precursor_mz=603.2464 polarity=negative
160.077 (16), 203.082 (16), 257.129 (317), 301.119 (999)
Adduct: [2M-H]-
Neutral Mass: 302.1267
Formula: C16H18N2O4
Smiles: CC(=O)N1CCc2cc(C(=O)N3CCC(C(=O)O)C3)ccc21
Name: 1-(1-acetyl-2,3-dihydro-1H-indole-5-carbonyl)pyrrolidine-3-carboxylic acid
Instrument: Bruker timsTOF Pro 2
Collision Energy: 40 eV
Ccs: 231.9
